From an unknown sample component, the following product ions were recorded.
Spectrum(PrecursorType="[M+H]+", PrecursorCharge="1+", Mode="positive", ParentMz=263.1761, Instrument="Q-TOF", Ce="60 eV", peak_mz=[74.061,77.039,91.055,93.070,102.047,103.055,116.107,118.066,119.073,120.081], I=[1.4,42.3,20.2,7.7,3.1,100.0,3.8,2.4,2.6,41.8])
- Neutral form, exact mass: 262.1681
- The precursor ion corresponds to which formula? C15H23N2O2+
- Annotate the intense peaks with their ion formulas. 120.081 C8H10N+, 103.055 C8H7+, 77.039 C6H5+
- Can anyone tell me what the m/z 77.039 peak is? C6H5+
- What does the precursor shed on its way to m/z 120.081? C7H13NO2
- Diagnostic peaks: 120.081 = phenylalanine immonium; 91.055 = benzyl/tropylium; 77.039 = phenyl
- Based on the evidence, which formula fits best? C15H22N2O2
- In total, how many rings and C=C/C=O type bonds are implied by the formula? 6
- Substructure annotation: amide, primary amine, benzene ring, morpholine
- Predicted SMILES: CCC1CN(C(=O)C(N)Cc2ccccc2)CCO1
